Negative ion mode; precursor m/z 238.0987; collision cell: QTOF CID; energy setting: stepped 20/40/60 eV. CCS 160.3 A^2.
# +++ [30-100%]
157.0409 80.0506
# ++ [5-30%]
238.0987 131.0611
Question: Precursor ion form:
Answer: [M-H]-
Question: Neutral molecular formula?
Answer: C14H13N3O
Question: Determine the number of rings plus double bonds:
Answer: 10
Question: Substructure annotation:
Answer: amide; nitrile; benzene ring
Question: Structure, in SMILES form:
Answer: Cc1[nH]ccc1C(=O)Nc1ccc(CC#N)cc1
